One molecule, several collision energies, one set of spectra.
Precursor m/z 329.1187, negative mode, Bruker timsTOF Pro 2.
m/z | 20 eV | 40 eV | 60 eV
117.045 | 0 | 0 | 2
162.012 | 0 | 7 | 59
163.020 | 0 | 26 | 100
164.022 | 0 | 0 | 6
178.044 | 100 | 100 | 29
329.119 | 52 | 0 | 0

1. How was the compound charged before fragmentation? [M-H]-
2. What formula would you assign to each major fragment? 178.044 C8H8N3S-; 162.012 C7H4N3S-
3. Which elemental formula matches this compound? C15H18N6OS
4. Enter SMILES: CCc1cc2c(NCc3cnc(COC)nc3N)ncnc2s1
